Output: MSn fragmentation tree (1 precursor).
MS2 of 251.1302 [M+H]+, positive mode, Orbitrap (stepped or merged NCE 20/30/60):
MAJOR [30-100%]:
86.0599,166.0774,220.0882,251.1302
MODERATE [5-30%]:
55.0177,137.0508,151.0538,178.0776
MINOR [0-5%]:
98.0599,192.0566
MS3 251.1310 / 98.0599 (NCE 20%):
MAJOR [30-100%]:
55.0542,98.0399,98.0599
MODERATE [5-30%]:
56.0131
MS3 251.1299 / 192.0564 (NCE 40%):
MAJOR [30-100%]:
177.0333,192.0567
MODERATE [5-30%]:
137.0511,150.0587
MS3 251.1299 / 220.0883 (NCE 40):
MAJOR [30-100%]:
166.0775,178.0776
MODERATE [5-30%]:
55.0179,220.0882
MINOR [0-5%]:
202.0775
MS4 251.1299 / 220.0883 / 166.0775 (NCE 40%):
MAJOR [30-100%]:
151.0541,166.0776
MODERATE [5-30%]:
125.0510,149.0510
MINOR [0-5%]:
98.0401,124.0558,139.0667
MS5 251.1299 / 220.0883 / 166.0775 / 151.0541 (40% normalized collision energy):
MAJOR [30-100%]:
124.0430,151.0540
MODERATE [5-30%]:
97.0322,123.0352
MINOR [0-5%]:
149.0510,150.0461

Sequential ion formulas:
C12H16FN4O+, minus CH5N gives C11H11FN3O+, minus C3H2O gives C8H9FN3+, minus CH3 gives C7H6FN3+
Based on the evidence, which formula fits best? C12H15FN4O. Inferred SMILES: CNC(=O)CCNc1nc2ccc(F)cc2n1C.
